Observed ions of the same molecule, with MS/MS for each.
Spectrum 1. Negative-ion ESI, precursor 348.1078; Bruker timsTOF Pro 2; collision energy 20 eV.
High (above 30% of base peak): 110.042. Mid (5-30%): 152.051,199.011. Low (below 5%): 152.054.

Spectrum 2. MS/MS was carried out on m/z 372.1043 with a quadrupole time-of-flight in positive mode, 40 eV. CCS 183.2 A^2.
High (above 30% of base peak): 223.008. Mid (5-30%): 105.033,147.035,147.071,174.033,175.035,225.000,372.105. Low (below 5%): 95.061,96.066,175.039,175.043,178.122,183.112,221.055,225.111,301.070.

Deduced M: 349.1151 from 348.1078 as [M-H]-, 349.1151 from 372.1043 as [M+Na]+.
FORMULA	C18H20FNO3S
FRAGMENTS	from the [M-H]- precursor, 199.011 C8H6FNO2S-; 110.042 C6H5FN-
SMILES	CC(C)Oc1ccccc1CS(=O)CC(=O)Nc1cccc(F)c1
